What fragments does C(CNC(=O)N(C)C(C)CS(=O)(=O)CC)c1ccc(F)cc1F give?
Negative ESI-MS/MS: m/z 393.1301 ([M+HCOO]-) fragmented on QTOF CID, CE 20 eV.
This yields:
m/z: 73.0408, 133.0333, 134.0407, 136.0569, 193.0789, 213.0844
Relative: 29, 44, 4, 100, 38, 92
assignment: C2H5N2O-, C5H9O2S-, C8H5FN-, C8H7FN-, -, C10H11F2N2O-
